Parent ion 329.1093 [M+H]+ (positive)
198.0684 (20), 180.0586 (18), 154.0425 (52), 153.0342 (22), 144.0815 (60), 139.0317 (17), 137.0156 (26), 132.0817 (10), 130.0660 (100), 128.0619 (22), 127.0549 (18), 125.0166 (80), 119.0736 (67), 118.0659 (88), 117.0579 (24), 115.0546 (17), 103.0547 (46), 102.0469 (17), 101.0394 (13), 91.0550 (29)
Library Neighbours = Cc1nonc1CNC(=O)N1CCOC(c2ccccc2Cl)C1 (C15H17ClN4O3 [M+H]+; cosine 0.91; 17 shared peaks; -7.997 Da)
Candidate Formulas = C15H21ClN2O2S (+2.4 ppm), C14H23Cl2FO3 (+3.6 ppm), C15H15F3N2O3 (-4.4 ppm); 74 CHNOPSFCl formulas within 10 ppm
Formula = C15H21ClN2O2S
Diagnostic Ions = 91.0550 = benzyl/tropylium
Name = (2S)-2-amino-1-[2-(2-chlorophenyl)morpholin-4-yl]-4-(methylsulfanyl)butan-1-one
Smiles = CSCCC(N)C(=O)N1CCOC(c2ccccc2Cl)C1
Instrument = Bruker timsTOF Pro 2
Collision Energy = 60 eV
Ccs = 175.7
